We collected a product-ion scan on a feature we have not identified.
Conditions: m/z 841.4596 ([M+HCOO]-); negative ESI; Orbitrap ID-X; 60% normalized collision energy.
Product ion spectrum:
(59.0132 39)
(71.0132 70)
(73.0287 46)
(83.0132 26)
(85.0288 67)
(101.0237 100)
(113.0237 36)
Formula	C42H68O14
Smiles	CC1(C)CCC2(C(=O)OC3OC(CO)C(O)C(O)C3O)C(O)CC3(C)C(=CCC4C5(C)CCC(OC6OC(CO)C(O)C(O)C6O)C(C)(C)C5CCC43C)C2C1
Name	Eclalbasaponin I
Main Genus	Eclipta
